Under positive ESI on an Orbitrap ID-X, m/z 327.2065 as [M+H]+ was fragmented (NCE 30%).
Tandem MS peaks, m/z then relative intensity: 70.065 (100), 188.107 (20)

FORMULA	C20H26N2O2
FRAGMENTS	188.107 C12H14NO+, 70.065 C4H8N+
RDBE	9
SMILES	O=C(NCC1(C2CC2)CC1)C1CCCN1C(=O)Cc1ccccc1
